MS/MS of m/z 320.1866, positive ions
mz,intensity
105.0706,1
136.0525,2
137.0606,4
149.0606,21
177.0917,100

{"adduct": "[M+H]+", "neutral_mass": "319.1784", "formula": "C18H25NO4", "precursor_ion": "C18H26NO4+", "fragments": "177.0917 C11H13O2+; 149.0606 C9H9O2+; 137.0606 C8H9O2+", "groups": "amide; alcohol; benzene ring", "smiles": "CC(C)(C(=O)NC1CCCCC1O)c1ccc2c(c1)OCCO2", "name": "2-(2,3-dihydro-1,4-benzodioxin-6-yl)-N-[(1R,2R)-2-hydroxycyclohexyl]-2-methylpropanamide", "instrument": "Bruker timsTOF Pro 2", "collision_energy": "40 eV"}
